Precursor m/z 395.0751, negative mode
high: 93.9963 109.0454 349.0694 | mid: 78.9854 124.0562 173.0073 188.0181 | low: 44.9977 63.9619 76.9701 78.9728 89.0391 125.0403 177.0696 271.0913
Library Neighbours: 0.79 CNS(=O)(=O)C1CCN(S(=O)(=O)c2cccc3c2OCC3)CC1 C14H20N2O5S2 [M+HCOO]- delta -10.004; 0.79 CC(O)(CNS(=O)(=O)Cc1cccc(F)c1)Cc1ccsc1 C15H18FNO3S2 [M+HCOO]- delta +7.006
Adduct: [M+HCOO]-
Formula: C13H19FN2O4S2
Fragments: 349.0694 C13H18FN2O4S2-; 173.0073 C7H6FO2S-; 109.0454 C7H6F-; 93.9963 CH4NO2S-; 78.9854 CH3O2S-; 78.9728 HNO2S-; 63.9619 O2S-
Smiles: Cc1ccc(S(=O)(=O)N2CCCC(NS(C)(=O)=O)C2)cc1F
Instrument: Orbitrap ID-X, MSn scans merged into one pseudo-MS2
Collision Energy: stepped or merged NCE 15/20/40/60
